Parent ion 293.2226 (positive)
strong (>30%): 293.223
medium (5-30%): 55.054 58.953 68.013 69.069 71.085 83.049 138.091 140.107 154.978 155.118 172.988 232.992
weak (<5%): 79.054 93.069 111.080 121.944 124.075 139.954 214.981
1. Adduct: [M+H-H2O]+
2. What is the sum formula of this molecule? C17H30N2O3
3. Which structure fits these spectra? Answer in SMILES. CCCCCC(O)CCC(=O)NNC1=CC(=O)CC(C)(C)C1
4. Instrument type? Orbitrap ID-X, MSn scans merged into one pseudo-MS2
5. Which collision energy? stepped or merged NCE 20/40/45/60
